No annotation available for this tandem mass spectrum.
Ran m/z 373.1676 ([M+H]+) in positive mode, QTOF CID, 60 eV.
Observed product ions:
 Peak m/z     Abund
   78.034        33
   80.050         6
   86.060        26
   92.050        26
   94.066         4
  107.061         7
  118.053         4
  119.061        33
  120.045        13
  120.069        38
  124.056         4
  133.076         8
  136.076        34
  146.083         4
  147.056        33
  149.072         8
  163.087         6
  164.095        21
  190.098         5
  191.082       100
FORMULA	C19H21FN4O3
SMILES	CN(CC(=O)Nc1cccc(F)c1)C(=O)c1ccc(N2CCOCC2)nc1
